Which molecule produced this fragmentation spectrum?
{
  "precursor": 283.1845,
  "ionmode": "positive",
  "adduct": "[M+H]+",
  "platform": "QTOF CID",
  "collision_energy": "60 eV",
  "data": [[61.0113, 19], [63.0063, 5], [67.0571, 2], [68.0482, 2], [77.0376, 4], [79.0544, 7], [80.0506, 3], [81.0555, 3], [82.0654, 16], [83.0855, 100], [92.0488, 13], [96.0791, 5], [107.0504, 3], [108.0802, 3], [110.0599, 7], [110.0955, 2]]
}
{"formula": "C15H26N2OS", "name": "7-[2-(cyclohexylsulfanyl)ethyl]-2,7-diazaspiro[4.4]nonan-3-one", "smiles": "O=C1CC2(CCN(CCSC3CCCCC3)C2)CN1"}
